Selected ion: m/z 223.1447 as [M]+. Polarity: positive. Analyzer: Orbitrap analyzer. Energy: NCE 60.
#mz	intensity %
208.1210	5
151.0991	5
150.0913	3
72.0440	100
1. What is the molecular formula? C12H19N2O2+
2. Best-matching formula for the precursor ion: C12H19N2O2+
3. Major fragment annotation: 208.1210 C11H16N2O2+, 151.0991 C9H13NO+, 72.0440 C3H6NO+
4. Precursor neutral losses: CH3 (a methyl radical) to 208.1210
5. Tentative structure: CN(C)C(=O)Oc1cccc([N+](C)(C)C)c1
6. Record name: Neostigmine
